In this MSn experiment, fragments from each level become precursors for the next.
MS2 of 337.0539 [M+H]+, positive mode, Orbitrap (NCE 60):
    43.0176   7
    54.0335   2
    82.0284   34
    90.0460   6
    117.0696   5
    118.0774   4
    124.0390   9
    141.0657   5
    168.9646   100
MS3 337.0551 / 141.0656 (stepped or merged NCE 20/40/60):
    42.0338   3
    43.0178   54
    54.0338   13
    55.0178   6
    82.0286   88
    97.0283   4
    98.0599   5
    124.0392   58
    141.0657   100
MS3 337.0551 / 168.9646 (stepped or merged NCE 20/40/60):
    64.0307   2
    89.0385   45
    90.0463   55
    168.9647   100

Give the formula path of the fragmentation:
C15H18BrN2O2+, minus C9H9Br gives C6H9N2O2+
What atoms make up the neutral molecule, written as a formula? C15H17BrN2O2. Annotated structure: Cc1noc(C)c1C(=O)NC(C)(C)c1ccccc1Br.
